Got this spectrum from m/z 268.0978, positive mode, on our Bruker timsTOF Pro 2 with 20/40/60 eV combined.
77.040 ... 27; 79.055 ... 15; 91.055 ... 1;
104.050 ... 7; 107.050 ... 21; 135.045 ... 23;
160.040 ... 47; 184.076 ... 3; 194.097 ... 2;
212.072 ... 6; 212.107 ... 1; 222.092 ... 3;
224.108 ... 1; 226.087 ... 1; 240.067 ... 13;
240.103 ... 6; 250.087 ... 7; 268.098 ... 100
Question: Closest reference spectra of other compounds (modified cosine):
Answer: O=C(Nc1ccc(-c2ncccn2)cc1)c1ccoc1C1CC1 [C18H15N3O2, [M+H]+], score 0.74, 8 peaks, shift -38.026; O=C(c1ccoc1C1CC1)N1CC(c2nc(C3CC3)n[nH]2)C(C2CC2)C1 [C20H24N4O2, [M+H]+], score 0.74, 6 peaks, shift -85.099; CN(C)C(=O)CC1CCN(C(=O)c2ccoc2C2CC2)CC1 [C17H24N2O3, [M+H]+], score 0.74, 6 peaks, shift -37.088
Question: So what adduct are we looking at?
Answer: [M+H-NH3]+
Question: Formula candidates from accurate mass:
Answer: C13H17FN2O4 (-0.6 ppm), C16H16N2O3 (+3.5 ppm), C10H18F2N2O5 (-4.6 ppm); 31 CHNOPSFCl formulas within 10 ppm
Question: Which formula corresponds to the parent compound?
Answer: C16H16N2O3
Question: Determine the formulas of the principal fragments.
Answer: 160.040 C9H6NO2+, 135.045 C8H7O2+, 77.040 C6H5+
Question: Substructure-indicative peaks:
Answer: 77.040 = phenyl
Question: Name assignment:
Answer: N-(2-carbamoyl-5-methylphenyl)-2-cyclopropylfuran-3-carboxamide
Question: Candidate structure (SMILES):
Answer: Cc1ccc(C(N)=O)c(NC(=O)c2ccoc2C2CC2)c1
